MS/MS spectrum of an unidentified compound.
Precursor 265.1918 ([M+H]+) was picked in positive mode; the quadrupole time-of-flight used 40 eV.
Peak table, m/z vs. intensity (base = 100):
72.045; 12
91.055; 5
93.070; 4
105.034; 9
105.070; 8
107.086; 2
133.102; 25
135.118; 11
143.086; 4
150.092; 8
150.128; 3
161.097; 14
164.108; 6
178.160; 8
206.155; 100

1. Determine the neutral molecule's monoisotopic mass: 264.1838
2. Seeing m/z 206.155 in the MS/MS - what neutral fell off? C2H5NO
3. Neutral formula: C15H24N2O2
4. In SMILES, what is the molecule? C(C)(=O)NC12CC3CC(C1)CC(C(=O)N(C)C)(C3)C2
5. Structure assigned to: 3-acetamido-N,N-dimethyladamantane-1-carboxamide
